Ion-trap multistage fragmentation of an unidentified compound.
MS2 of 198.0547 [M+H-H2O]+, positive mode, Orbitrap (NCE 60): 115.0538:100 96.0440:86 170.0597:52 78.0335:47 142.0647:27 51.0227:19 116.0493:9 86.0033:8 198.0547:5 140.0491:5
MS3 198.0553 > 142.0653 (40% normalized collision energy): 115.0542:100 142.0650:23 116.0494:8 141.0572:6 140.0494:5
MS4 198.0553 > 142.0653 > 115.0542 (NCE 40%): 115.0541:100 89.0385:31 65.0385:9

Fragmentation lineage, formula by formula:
C12H8NO2+ -(C2O2)-> C10H8N+ -(CHN)-> C9H7+
Chemical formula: C12H9NO3. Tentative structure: O=C(O)c1ccccc1Oc1ccccn1. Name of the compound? 2-(pyridin-2-yloxy)benzoic acid.
